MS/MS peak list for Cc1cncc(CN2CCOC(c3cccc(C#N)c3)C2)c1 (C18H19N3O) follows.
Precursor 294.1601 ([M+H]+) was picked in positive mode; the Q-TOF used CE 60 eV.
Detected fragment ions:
mz,intensity
77.0391,76
78.0343,8
79.0550,39
81.0705,10
89.0395,2
91.0550,6
92.0502,16
93.0579,76
94.0656,42
103.0547,7
106.0655,46
107.0733,100
108.0812,91
116.0498,13
127.0551,4
128.0516,3
130.0655,5
143.0609,4
155.0608,4
